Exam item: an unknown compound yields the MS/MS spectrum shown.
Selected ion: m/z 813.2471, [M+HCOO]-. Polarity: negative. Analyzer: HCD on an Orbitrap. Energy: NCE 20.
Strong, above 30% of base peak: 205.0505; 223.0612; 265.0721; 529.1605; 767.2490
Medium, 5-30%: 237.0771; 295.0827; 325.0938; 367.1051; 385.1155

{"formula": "C35H44O19", "name": "Tenuifoliside C", "smiles": "COc1cc(C=CC(=O)OCC2OC(OC3(CO)OC(CO)C(O)C3OC(=O)C=Cc3cc(OC)c(OC)c(OC)c3)C(O)C(O)C2O)cc(OC)c1O", "main_family": "Polygalaceae"}
